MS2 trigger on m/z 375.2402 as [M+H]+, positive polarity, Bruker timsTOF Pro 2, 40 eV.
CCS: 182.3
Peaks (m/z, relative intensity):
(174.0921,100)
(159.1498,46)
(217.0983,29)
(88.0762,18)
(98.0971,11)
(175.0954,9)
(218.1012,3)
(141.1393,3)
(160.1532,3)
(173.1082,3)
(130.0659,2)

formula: C20H30N4O3
groups: lactam; alcohol; tertiary amine; urea; benzene ring; piperazine
smiles: CC1(C)CN(C(=O)NCCN2CCc3ccccc3C2=O)CCN1CCO
name: 4-(2-hydroxyethyl)-3,3-dimethyl-N-[2-(1-oxo-1,2,3,4-tetrahydroisoquinolin-2-yl)ethyl]piperazine-1-carboxamide
